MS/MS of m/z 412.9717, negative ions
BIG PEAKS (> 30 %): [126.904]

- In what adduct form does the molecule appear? [M-H]-
- Which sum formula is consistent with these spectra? C16H15IO3S
- Best-matching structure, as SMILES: O(C)c1ccc(CC(=O)O)cc1SCc1ccccc1I
- Instrument: Orbitrap ID-X, MSn scans merged into one pseudo-MS2
- Energy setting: merged NCE 15/20/40/60
